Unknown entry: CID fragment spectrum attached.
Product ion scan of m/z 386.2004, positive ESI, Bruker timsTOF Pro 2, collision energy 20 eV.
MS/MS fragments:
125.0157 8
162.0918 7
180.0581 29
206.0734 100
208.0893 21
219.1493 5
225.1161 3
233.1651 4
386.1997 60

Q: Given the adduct [M+H]+, what is the neutral mass? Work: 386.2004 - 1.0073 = 385.1931 Da.
10 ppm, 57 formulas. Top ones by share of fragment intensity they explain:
C20H27N5OS -1.3 ppm, 100%
C17H25F2N5O3 +1.5 ppm, 100%
C22H28ClN3O +2.7 ppm, 100%
C21H28N3O2P +3.1 ppm, 100%
Coverage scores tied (C22H28ClN3O, C20H27N5OS); formula set to C22H28ClN3O (+2.7 ppm, RDBE 10).
Interpretation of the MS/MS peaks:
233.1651 C14H21N2O+, loss of C8H8ClN
219.1493 C13H19N2O+, loss of C9H10ClN
208.0893 C12H15ClN+, loss of C10H14N2O
206.0734 C12H13ClN+, loss of C10H16N2O
180.0581 C10H11ClN+, loss of C12H18N2O
162.0918 C10H12NO+, loss of C12H17ClN2
125.0157 C7H6Cl+, loss of C15H23N3O; chlorobenzyl
Product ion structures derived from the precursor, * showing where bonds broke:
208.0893 *C1CCN(Cc2ccc(Cl)cc2)CC1
206.0734 *C1CCN(Cc2ccc(Cl)cc2)CC1
162.0918 *C1CCCOC1c1ccncc1
125.0157 *Cc1ccc(Cl)cc1
Best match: 1-[(4-chlorophenyl)methyl]-N-[(2R,3S)-2-(pyridin-4-yl)oxan-3-yl]piperidin-4-amine (C22H28ClN3O), SMILES Clc1ccc(CN2CCC(NC3CCCOC3c3ccncc3)CC2)cc1
